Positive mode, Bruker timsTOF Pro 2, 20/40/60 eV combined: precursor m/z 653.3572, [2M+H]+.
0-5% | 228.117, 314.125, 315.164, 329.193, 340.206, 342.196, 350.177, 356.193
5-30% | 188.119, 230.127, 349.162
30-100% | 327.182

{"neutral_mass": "326.1743", "formula": "C18H22N4O2", "fragments": "327.182 C18H23N4O2+, 230.127 C13H16N3O+, 188.119 C11H14N3+", "smiles": "C1CCC(CC(=O)Nc2cccc(-n3nc(C)cc3C)c2)NC1=O"}
